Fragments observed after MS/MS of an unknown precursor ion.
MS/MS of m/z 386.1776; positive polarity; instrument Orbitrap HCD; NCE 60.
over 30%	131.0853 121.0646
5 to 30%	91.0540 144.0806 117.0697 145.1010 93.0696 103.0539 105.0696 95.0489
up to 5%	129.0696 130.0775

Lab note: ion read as [M+H]+, so M = 386.1776 - 1.0073 = 385.1703 Da.
Accurate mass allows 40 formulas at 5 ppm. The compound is C22H27NO3S (-2.2 ppm, 10 rings plus double bonds).
Breaking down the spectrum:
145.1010 C11H13+, loss of C11H15NO3S
144.0806 C10H10N+, loss of C12H18O3S
131.0853 C10H11+, loss of C12H17NO3S
117.0697 C9H9+, loss of C13H19NO3S
103.0539 C8H7+, loss of C14H21NO3S
93.0696 C7H9+, loss of C15H19NO3S
91.0540 C7H7+, loss of C15H21NO3S; benzyl/tropylium
The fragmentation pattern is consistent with CCS(=O)(=O)c1ccc(C(C)NC(=O)C2(c3cccc(C)c3)CCC2)cc1, formula C22H27NO3S.
